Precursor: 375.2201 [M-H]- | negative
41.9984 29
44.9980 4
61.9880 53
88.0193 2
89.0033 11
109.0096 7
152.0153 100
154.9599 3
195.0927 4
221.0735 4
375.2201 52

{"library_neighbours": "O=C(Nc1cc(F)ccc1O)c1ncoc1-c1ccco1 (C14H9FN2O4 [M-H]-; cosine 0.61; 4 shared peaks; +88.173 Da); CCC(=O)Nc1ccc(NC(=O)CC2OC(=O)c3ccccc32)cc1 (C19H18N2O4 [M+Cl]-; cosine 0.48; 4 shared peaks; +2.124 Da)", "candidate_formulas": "C20H29FN4O2 (-0.2 ppm), C15H30ClFN8 (+2.1 ppm), C19H36O5S (-2.6 ppm), C13H26F2N10O (+3.9 ppm); 20 CHNOPSFCl formulas within 5 ppm", "formula": "C20H29FN4O2", "precursor_ion": "C20H28FN4O2-", "smiles": "O=C(Nc1cc(F)cc(N2CCOCC2)c1)N1CCC(C2CCCN2)CC1", "instrument": "Orbitrap ID-X, MSn scans merged into one pseudo-MS2", "collision_energy": "merged NCE 20/40/45/60"}
